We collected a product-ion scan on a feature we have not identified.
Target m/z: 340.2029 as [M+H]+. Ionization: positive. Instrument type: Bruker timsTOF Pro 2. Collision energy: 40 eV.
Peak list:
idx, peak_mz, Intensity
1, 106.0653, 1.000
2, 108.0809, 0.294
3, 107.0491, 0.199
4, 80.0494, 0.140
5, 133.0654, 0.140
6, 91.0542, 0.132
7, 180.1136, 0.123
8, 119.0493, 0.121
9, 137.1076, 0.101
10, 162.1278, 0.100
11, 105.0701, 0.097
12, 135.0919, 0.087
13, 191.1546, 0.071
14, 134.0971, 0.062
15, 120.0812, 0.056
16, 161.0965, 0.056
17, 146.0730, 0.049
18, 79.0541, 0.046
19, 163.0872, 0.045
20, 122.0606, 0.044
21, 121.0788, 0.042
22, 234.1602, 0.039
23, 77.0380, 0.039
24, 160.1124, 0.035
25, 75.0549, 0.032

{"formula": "C20H25N3O2", "smiles": "CC(c1cccnc1)N(C)C(=O)NCc1ccccc1OCC1CC1", "name": "3-{[2-(cyclopropylmethoxy)phenyl]methyl}-1-methyl-1-[1-(pyridin-3-yl)ethyl]urea"}
